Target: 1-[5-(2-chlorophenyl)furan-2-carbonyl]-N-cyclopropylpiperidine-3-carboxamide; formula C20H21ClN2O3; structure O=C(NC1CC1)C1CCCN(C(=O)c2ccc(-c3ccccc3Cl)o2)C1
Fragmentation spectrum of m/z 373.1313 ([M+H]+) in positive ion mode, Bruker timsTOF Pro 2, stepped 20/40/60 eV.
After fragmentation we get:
peak	mass/charge	Intensity [%]	label
1	84.0817	4	C5H10N+
2	94.0660	7	C6H8N+
3	112.0765	4	C6H10NO+
4	114.0473	2	C9H6+
5	138.0560	4	C7H8NO2+
6	149.0165	80	C9H6Cl+
7	195.1142	21
8	205.0063	100	C11H6ClO2+
9	288.0793	7	C16H15ClNO2+
10	316.0740	50	C17H15ClNO3+
11	355.1217	3	C20H20ClN2O2+
12	373.1322	41	C20H22ClN2O3+
CCS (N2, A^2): 190.5
